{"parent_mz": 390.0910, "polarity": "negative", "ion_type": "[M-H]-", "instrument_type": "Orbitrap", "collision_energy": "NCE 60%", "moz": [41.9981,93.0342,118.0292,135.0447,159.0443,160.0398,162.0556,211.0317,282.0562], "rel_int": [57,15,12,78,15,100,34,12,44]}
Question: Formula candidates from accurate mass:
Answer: C20H19ClFNO4 (-1.0 ppm), C13H16ClF2N7O3 (+3.0 ppm), C12H16F2N7O4P (+3.4 ppm), C10H19F6N3O4S (-4.5 ppm); 80 CHNOPSFCl formulas within 5 ppm
Question: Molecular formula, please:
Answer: C20H19ClFNO4
Question: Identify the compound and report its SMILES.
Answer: CC(=O)c1ccc2c(c1)C(NC(=O)c1ccc(F)c(Cl)c1)C(O)C(C)(C)O2
Question: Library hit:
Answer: Tonabersat
